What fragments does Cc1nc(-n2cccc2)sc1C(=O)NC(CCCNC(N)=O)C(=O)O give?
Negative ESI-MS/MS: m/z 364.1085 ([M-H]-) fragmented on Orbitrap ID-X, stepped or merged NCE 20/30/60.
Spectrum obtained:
strong (>30%): 70.9953 163.0323 321.1005
medium (5-30%): 41.9979 157.0606 364.1063
weak (<5%): 139.0502 347.0798
